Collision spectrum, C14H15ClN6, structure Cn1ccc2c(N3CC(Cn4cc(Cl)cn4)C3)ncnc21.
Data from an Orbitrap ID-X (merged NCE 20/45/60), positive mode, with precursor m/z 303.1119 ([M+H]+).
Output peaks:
70.065 (3%) C4H8N+, 115.006 (6%) C4H4ClN2+, 132.056 (12%) C7H6N3+, 155.037 (12%) C7H8ClN2+, 161.082 (43%) C8H9N4+, 186.090 (3%) C10H10N4+, 201.114 (70%) C11H13N4+, 303.112 (100%) C14H16ClN6+
